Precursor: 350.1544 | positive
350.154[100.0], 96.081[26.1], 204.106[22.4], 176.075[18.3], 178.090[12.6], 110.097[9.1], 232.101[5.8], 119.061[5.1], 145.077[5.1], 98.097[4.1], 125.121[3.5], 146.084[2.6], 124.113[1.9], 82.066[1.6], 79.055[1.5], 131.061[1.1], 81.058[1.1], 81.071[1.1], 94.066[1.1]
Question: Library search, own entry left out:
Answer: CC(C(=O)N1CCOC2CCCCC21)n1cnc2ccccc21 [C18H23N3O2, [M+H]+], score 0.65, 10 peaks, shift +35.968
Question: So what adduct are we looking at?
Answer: [M+H]+
Question: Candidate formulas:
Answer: C12H26F2NO6P (+1.6 ppm), C16H28ClNO3S (-2.1 ppm), C17H23N3O3S (+3.2 ppm); 58 CHNOPSFCl formulas within 10 ppm
Question: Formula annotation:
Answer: C17H23N3O3S
Question: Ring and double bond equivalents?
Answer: 8
Question: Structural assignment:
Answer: CC(C(=O)N1CCC(CS(C)(=O)=O)CC1)n1cnc2ccccc21
Question: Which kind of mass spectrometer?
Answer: Bruker timsTOF Pro 2
Question: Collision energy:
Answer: stepped 20/40/60 eV
Question: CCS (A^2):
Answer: 172.5
